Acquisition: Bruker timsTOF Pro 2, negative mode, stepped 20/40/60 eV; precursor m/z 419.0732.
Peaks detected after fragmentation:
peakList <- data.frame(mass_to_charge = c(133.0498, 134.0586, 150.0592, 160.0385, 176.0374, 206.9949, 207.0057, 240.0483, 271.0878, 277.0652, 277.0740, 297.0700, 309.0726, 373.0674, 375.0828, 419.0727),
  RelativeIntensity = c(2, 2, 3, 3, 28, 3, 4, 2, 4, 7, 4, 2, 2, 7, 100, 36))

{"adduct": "[M+HCOO]-", "neutral_mass": "374.0748", "precursor_ion": "C16H17F2N2O7S-", "fragments": "375.0828 C15H17F2N2O5S-; 373.0674 C15H15F2N2O5S-; 277.0652 C13H13N2O3S-", "formula": "C15H16F2N2O5S", "rdbe": "8", "groups": "imide, alcohol, sulfonamide, benzene ring, piperidine", "smiles": "CN1C(=O)c2ccc(S(=O)(=O)N3CCC(F)(F)C(CO)C3)cc2C1=O", "name": "5-{[4,4-difluoro-3-(hydroxymethyl)piperidin-1-yl]sulfonyl}-2-methyl-2,3-dihydro-1H-isoindole-1,3-dione"}
